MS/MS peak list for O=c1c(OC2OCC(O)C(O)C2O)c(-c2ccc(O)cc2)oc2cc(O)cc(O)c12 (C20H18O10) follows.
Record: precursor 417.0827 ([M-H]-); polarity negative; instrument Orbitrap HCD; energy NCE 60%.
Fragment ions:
- intense (over 30%): 227.0343, 255.0287 [C14H7O5-]
- moderate (5 to 30%): 284.0312 [C15H8O6-], 285.0391 [C15H9O6-]
- faint (up to 5%): 211.0396, 229.0499, 256.0366 [C14H8O5-]
